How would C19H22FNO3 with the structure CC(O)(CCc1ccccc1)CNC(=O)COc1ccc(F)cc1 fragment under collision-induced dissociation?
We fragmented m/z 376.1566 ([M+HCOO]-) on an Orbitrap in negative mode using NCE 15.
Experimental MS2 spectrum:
{44.998, 530}
{75.008, 575}
{330.151, 999} <C19H21FNO3->
